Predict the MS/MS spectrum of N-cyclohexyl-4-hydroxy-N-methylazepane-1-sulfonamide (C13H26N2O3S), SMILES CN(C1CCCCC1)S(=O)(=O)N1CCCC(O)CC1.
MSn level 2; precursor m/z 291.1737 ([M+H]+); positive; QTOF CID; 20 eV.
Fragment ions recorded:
over 30%: m/z 191.0854 [C7H15N2O2S+], 273.1640 [C13H25N2O2S+]
5 to 30%: m/z 209.0961 [C7H17N2O3S+], 137.0384, 291.1742 [C13H27N2O3S+], 110.0972 [C7H12N+]
up to 5%: m/z 219.1169 [C9H19N2O2S+], 98.0970 [C6H12N+], 160.0434 [C6H10NO2S+], 96.0815 [C6H10N+], 178.0536 [C6H12NO3S+]
Ion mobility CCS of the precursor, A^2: 164.5
